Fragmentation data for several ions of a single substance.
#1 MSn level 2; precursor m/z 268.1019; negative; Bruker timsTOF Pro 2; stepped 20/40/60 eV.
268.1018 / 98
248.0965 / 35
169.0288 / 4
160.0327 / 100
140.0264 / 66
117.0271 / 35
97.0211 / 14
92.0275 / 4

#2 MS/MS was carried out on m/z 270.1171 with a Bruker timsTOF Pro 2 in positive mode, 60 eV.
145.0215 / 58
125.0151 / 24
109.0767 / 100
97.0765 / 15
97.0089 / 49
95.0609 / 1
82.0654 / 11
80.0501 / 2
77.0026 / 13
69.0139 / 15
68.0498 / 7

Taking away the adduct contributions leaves 269.1092 from 268.1019 as [M-H]-; 269.1098 from 270.1171 as [M+H]+.
{"formula": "C11H13F2N5O", "fragments": "from the [M+H]+ precursor, 145.0215 C5H3F2N2O+, 125.0151 C5H2FN2O+, 97.0765 C5H9N2+", "smiles": "C(NC(=O)c1cc(C(F)F)[nH]n1)c1c(C)n[nH]c1C"}
